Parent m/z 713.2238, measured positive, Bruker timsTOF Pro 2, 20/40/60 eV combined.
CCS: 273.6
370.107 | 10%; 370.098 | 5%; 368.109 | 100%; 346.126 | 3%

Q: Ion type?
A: [2M+Na]+
Q: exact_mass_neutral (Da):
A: 345.1181
Q: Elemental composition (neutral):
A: C14H23N3O3S2
